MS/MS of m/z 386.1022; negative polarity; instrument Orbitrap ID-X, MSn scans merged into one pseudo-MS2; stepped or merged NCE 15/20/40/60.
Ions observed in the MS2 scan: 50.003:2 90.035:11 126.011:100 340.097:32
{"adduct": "[M+HCOO]-", "formula": "C17H16ClN5O", "fragments": "340.097 C17H15ClN5O-, 126.011 C6H5ClN-, 90.035 C6H4N-", "rdbe": "12", "smiles": "Cn1nc(-c2ccccn2)cc1CNC(=O)Nc1ccccc1Cl"}
